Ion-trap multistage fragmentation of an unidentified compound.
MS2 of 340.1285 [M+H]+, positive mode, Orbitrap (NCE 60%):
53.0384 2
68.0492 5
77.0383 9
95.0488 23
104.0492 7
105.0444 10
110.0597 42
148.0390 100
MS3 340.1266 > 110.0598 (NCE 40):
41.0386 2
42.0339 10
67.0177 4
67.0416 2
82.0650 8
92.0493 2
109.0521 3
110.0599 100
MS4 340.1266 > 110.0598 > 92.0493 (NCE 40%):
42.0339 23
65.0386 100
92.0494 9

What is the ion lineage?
C18H18N3O4+ -(C12H10N2O3)-> C6H8NO+ -(H2O)-> C6H6N+
1. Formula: C18H17N3O4
2. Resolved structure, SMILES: Cc1cc(OC2CN(C(=O)Cn3c(=O)oc4ccccc43)C2)ccn1
